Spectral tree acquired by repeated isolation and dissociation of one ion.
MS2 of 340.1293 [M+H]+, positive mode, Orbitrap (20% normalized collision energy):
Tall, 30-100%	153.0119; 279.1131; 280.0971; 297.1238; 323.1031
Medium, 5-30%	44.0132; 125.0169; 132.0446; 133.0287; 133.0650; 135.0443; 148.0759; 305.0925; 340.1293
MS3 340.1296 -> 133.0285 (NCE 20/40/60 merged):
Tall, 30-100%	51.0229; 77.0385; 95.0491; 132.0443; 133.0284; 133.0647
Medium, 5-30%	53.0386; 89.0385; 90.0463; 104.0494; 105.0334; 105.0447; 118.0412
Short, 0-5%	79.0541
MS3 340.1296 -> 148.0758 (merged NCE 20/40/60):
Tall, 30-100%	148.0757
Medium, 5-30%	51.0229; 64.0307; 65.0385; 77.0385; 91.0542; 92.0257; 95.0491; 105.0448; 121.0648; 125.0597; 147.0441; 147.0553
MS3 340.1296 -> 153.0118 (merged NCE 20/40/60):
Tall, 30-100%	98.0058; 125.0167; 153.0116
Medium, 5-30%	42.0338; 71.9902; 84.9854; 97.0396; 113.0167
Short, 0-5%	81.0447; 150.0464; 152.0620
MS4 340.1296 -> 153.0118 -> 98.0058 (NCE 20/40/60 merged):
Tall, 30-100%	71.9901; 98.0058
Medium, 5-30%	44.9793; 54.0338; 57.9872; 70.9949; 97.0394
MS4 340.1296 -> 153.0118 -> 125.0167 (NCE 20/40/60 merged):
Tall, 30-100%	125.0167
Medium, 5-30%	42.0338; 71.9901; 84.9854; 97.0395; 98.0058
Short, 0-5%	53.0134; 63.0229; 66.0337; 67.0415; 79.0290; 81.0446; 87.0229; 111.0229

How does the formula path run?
C18H18N3O4+ -(C10H13N3O2)-> C8H5O2+
C18H18N3O4+ -(C9H8N2O3)-> C9H10NO+
Formula	C18H17N3O4
Smiles	COc1ccc(C(CC2OC(=O)c3ccccc32)=NNC(N)=O)cc1
